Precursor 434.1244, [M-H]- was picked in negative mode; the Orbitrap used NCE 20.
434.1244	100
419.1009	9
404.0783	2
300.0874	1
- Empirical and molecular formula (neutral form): C24H21NO7
- The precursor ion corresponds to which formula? C24H20NO7-
- Structure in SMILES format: c1(C(=O)Nc2oc3c(C)cccc3c(=O)c2-c2cc(OC)c(OC)c(OC)c2)ccco1
